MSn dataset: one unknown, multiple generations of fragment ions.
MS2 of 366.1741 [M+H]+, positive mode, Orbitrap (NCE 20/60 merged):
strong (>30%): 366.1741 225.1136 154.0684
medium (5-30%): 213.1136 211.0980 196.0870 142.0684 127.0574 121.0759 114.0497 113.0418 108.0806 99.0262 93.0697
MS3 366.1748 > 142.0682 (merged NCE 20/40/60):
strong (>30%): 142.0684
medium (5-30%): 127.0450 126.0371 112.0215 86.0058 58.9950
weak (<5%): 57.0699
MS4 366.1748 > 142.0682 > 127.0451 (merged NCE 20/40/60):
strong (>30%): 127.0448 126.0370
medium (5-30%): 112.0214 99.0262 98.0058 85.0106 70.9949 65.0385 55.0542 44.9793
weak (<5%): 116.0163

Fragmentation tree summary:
C20H24N5S+ -(C13H12N4)-> C7H12NS+ -(CH3)-> C6H9NS+
Which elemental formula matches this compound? C20H23N5S
Assigned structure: CC(C)(C)c1csc(CNc2nc(-c3cccnc3)nc3c2CCC3)n1
